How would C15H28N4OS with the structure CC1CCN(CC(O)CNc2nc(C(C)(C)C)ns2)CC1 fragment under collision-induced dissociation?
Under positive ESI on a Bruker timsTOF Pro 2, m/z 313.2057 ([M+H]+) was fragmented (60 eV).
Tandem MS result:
69.070|0.10;70.066|0.29;76.022|0.06;84.081|0.07;86.006|0.07;87.001|0.12;89.041|0.03;94.066|0.15;96.081|0.15;98.097|0.03;100.112|0.04;104.017|0.03;110.097|0.05;112.112|1.00;113.017|0.04;116.053|0.10;131.028|0.05;138.128|0.16;156.139|0.10;170.075|0.15
CCS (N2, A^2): 179.1
